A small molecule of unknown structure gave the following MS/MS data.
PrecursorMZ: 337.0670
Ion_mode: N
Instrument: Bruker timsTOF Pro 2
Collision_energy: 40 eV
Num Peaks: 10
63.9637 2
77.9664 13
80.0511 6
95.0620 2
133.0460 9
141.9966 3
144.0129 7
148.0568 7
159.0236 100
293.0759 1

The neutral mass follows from [M-H]- as 337.0670 + 1.0073 = 338.0743 Da.
Formula: C15H15FN2O4S, +1.8 ppm, RDBE 9 (one of 107 candidates at 10 ppm).
Subformula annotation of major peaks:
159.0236 C5H7N2O2S-, loss of C10H7FO2
148.0568 C9H7FN-, loss of C6H7NO4S
144.0129 C5H6NO2S-, loss of C10H8FNO2
141.9966 C5H4NO2S-, loss of C10H10FNO2
133.0460 C9H6F-, loss of C6H8N2O4S
80.0511 C5H6N-, loss of C10H8FNO4S
77.9664 NO2S-, loss of C15H14FNO2
Possible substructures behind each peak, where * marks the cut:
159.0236 *NS(=O)(=O)c1cc(*)n(C)c1
148.0568 *NC1CCc2cc(F)ccc21
144.0129 *c1cc(S(*)(=O)=O)cn1C
141.9966 *c1cc(S(*)(=O)=O)cn1C
Here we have 4-[(5-fluoro-2,3-dihydro-1H-inden-1-yl)sulfamoyl]-1-methyl-1H-pyrrole-2-carboxylic acid, C15H15FN2O4S, whose SMILES is c12ccc(F)cc1CCC2NS(=O)(=O)c1cc(C(=O)O)n(C)c1.
